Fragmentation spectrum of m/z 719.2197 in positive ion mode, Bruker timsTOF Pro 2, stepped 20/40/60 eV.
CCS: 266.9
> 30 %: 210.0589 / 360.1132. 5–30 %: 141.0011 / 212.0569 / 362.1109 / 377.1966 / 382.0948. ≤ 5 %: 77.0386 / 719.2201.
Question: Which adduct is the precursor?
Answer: [2M+H]+
Question: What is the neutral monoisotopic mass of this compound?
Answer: 359.1052
Question: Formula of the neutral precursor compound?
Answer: C16H17N5O3S
Question: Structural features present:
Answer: sulfonamide, benzene ring, pyrrolidine, pyrazole
Question: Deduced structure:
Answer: Cc1cc(-c2noc(C3CCCN3S(=O)(=O)c3ccccc3)n2)n[nH]1
